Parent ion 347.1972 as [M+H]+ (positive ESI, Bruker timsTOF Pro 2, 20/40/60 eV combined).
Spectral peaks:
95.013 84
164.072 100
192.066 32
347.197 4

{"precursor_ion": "C19H27N2O4+", "fragments": "192.066 C10H10NO3+; 164.072 C9H10NO2+; 95.013 C5H3O2+", "formula": "C19H26N2O4", "rdbe": "8", "smiles": "c1(C(=O)N2CCCC2C(=O)NC2CC(OCC)C23CCC3)ccco1", "name": "(2S)-N-{3-ethoxyspiro[3.3]heptan-1-yl}-1-(furan-2-carbonyl)pyrrolidine-2-carboxamide"}
